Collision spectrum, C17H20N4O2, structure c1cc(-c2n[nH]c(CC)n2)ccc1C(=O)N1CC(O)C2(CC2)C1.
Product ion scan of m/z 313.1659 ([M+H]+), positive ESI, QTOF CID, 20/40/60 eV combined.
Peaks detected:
INTENSE [over 30%] at m/z 172.0875 [C10H10N3+],200.0822 [C11H10N3O+].
MODERATE [5 to 30%] at m/z 90.0342 [C6H4N+],117.0452,295.1558 [C17H19N4O+],313.1664 [C17H21N4O2+].
FAINT [up to 5%] at m/z 129.0576 [C9H7N+],157.0639 [C11H9O+].
